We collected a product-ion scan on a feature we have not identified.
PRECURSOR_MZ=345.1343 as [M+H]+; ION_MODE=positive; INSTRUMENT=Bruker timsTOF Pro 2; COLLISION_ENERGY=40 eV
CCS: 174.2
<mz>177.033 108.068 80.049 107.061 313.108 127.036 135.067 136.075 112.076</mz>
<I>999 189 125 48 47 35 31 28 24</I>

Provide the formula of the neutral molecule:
C15H16F4N4O
Putative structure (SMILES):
COC1CN(Cc2cc(C(F)(F)F)ccc2F)CC1c1c[nH]nn1
